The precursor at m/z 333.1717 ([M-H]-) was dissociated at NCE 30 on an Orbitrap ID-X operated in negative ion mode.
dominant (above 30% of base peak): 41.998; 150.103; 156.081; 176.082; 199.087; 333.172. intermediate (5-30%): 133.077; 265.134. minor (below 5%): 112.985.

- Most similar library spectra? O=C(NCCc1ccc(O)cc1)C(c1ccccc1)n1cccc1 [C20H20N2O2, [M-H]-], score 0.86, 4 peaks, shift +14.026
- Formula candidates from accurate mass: C12H26N6O3S (+0.8 ppm), C20H22N4O (-1.2 ppm), C12H24ClFN8 (-2.0 ppm); 16 CHNOPSFCl formulas within 5 ppm
- Formula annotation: C20H22N4O
- Which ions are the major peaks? 176.082 C9H10N3O-; 156.081 C11H10N-; 150.103 C8H12N3-
- Do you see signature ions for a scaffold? 41.998 = cyanate
- Canonical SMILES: O=C(c1ccc(Cc2ccccc2)[nH]1)N1CCCCC1c1ncc[nH]1
